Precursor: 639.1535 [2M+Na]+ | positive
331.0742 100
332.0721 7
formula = C14H16N2O4S
instrument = Bruker timsTOF Pro 2
collision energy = 20 eV
ccs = 235.4
